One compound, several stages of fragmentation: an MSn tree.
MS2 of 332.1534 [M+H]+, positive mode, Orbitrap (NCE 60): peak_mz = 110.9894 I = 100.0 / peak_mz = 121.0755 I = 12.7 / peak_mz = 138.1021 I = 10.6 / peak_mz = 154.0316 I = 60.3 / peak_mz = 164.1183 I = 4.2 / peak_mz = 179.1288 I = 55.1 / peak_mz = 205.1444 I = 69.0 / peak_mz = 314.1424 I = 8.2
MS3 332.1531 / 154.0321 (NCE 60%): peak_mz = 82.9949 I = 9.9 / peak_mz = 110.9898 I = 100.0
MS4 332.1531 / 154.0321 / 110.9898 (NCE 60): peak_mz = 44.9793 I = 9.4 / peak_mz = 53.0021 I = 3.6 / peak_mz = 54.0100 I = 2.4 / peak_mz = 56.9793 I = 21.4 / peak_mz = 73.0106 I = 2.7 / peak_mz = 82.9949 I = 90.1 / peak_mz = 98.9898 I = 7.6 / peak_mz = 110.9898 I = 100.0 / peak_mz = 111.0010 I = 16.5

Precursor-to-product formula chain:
C16H22N5OS+, minus C9H14N4 gives C7H8NOS+, minus C2H5N gives C5H3OS+
Formula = C16H21N5OS
Smiles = Cc1nc(NCCNC(=O)c2cccs2)cc(N2CCCC2)n1
